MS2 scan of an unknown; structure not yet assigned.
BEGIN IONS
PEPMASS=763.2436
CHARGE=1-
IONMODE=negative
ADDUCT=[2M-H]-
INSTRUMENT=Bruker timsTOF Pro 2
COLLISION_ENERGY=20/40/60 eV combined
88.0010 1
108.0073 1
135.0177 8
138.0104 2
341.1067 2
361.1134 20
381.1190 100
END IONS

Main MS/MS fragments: 135.0177 C4H2F3N2-
Give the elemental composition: C17H17F3N4O3
double_bond_equivalents: 10
Give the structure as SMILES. Cc1ccc(NC(=O)c2[nH]ncc2C(F)(F)F)cc1C(=O)N1CCOCC1
What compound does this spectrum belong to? N-[4-methyl-3-(morpholine-4-carbonyl)phenyl]-4-(trifluoromethyl)-1H-pyrazole-5-carboxamide
